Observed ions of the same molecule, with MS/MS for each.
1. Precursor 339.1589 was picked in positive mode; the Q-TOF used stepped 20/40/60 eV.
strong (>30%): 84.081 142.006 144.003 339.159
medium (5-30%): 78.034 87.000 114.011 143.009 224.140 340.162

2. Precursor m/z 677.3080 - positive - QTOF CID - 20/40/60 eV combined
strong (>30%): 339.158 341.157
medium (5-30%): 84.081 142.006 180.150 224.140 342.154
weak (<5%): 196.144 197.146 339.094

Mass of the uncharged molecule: 338.1516 from 339.1589 as [M+H]+; 338.1504 from 677.3080 as [2M+H]+.
Molecular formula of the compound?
C16H23ClN4O2
Which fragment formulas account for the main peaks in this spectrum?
from the [2M+H]+ precursor, 339.158 C16H24ClN4O2+; 224.140 C11H18N3O2+; 180.150 C10H18N3+; 142.006 C6H5ClNO+; 84.081 C5H10N+
Canonical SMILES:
Cn1cc(Cl)cc1C(=O)N1CCN(C2CCCCNC2=O)CC1
Common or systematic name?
3-[4-(4-chloro-1-methyl-1H-pyrrole-2-carbonyl)piperazin-1-yl]azepan-2-one
